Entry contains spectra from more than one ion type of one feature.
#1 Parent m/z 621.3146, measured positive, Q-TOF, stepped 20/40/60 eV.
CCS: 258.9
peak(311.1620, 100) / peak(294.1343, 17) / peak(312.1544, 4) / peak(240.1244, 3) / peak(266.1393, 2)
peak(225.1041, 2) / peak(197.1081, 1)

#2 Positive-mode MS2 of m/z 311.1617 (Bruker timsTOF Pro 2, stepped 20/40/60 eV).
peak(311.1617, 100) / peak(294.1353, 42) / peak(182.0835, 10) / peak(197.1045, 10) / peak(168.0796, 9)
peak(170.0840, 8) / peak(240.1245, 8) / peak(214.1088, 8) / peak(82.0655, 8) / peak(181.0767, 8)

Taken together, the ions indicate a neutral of 310.1537 from 621.3146 as [2M+H]+, 310.1544 from 311.1617 as [M+H]+.
{"formula": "C16H18N6O", "fragments": "from the [2M+H]+ precursor, 311.1620 C16H19N6O+; 294.1343 C16H16N5O+; 240.1244 C13H14N5+", "smiles": "Cc1nnc2c3ccccc3c(N(C)C3CC(C(N)=O)C3)nn12"}
